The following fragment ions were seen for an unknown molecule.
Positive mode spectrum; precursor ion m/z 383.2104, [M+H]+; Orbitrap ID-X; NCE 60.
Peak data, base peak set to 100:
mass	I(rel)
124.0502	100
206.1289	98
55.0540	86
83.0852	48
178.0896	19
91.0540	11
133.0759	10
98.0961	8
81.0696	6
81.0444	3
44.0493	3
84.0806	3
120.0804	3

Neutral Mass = 382.2039
Diagnostic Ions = 84.0806 = tetrahydropyridinium (piperidine type)
Formula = C18H30N4O3S
Groups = urea, piperidine, pyrazole
Smiles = c1c(NC(=O)N2CCCC(CS(C)(=O)=O)C2)c(C2CCCCC2)nn1C
